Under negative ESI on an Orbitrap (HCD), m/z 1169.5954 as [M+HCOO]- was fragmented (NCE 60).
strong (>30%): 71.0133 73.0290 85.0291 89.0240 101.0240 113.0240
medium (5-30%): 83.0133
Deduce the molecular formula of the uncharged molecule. C54H92O24. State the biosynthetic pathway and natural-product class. Terpenoids > Triterpenoids. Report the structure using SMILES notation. CC(CCC(OC1OC(COC2OC(CO)C(O)C(O)C2O)C(O)C(O)C1O)C(C)(C)O)C1CCC2(C)C3CC=C4C(CCC(OC5OC(COC6OC(CO)C(O)C(O)C6O)C(O)C(O)C5O)C4(C)C)C3(C)C(O)CC12C. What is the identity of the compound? Mogroside IV-A.
